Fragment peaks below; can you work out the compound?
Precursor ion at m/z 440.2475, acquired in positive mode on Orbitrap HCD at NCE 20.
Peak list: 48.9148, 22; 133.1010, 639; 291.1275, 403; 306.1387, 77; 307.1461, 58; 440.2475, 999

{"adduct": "[M+H]+", "neutral_mass": "439.2406", "precursor_ion": "C24H34N5OS+", "formula": "C24H33N5OS", "rdbe": "11", "smiles": "Cc1cc(C)c(CNC(=O)C2CCN(c3cnc(N4CCSCC4)nc3)CC2)c(C)c1", "name": "1-[2-(THIOMORPHOLIN-4-YL)PYRIMIDIN-5-YL]-N-[(2,4,6-TRIMETHYLPHENYL)METHYL]PIPERIDINE-4-CARBOXAMIDE"}
